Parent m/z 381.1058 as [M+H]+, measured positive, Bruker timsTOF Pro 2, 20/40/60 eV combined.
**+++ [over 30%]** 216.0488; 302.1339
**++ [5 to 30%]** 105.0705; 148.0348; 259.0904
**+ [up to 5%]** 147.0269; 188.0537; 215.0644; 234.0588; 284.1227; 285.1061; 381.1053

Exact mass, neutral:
380.0977
Loss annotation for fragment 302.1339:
HNO2S
What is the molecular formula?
C16H20N4O3S2
How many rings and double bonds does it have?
9
SMILES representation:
Cc1ccc(Cc2nc(C(=O)N3CCN(S(N)(=O)=O)CC3)cs2)cc1
What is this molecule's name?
4-{2-[(4-methylphenyl)methyl]-1,3-thiazole-4-carbonyl}piperazine-1-sulfonamide
